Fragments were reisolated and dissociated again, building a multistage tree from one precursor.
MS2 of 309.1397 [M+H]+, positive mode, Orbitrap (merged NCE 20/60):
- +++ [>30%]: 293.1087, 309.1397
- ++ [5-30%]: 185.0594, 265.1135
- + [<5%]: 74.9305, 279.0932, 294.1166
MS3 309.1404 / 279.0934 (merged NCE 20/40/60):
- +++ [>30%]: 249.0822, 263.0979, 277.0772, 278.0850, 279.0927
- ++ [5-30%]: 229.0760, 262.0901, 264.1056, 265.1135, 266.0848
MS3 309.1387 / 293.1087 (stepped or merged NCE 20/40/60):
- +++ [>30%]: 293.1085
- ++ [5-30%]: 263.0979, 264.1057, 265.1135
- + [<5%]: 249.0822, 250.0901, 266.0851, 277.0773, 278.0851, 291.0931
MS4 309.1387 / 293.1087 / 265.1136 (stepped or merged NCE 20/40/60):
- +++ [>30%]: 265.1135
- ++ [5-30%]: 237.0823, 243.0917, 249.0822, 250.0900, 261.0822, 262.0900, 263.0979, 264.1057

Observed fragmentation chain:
C19H18FN2O+, minus C2H6 gives C17H12FN2O+
C19H18FN2O+, minus CH4 gives C18H14FN2O+, minus CO gives C17H14FN2+
{"formula": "C19H17FN2O", "smiles": "COc1cccc(N2CCc3c(C)nc4c(F)cccc4c32)c1"}
